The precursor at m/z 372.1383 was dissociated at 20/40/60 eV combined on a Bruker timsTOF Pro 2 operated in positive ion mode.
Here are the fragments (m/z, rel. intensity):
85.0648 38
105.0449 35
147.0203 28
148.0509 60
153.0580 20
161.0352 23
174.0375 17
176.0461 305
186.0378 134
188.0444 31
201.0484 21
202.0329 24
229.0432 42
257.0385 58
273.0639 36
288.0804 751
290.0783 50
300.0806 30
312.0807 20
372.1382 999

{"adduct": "[M+H]+", "formula": "C19H21N3O3S", "smiles": "Cc1cc(-c2cc(C(=O)NCC3CCCO3)c3c(C)noc3n2)c(C)s1"}
